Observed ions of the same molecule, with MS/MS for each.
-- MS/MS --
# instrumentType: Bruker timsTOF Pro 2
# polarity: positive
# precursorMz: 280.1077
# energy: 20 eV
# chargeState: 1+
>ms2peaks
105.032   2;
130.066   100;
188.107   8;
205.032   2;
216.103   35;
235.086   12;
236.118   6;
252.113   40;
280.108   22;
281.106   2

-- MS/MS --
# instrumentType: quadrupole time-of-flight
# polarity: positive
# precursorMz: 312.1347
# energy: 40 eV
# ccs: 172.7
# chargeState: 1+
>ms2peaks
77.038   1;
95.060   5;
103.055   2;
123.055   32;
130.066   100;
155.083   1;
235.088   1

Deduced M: 311.1266 from 280.1077 as [M+H-CH3OH]+, 311.1274 from 312.1347 as [M+H]+.
Question: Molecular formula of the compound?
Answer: C17H17N3O3
Question: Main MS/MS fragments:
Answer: from the [M+H-CH3OH]+ precursor, 252.113 C15H14N3O+, 236.118 C15H14N3+, 235.086 C15H11N2O+, 130.066 C9H8N+
Question: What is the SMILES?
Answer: COC(=O)c1[nH]c(C)cc1NC(=O)Cc1c[nH]c2ccccc12
